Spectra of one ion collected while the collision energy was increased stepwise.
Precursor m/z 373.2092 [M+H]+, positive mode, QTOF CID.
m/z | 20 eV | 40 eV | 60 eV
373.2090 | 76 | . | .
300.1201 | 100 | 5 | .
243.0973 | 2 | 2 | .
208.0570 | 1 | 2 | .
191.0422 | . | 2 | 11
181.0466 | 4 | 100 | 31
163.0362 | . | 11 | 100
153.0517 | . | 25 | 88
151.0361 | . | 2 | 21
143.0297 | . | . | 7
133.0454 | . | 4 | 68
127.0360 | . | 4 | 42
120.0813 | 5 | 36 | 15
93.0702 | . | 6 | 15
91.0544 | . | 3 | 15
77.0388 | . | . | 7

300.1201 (C18H16F2NO+) rules the low-energy spectrum, and 163.0362 (C10H5F2+) rules the high-energy one.
Q: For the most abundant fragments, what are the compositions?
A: 300.1201 C18H16F2NO+, 181.0466 C10H7F2O+, 163.0362 C10H5F2+, 153.0517 C9H7F2+, 151.0361 C9H5F2+, 133.0454 C9H6F+, 127.0360 C7H5F2+, 120.0813 C8H10N+
Q: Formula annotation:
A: C22H26F2N2O
Q: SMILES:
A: CC(C)N(C)Cc1ccc(CNC(=O)C2CC2c2ccc(F)cc2F)cc1
Q: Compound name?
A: 2-(2,4-difluorophenyl)-N-[(4-{[methyl(propan-2-yl)amino]methyl}phenyl)methyl]cyclopropane-1-carboxamide
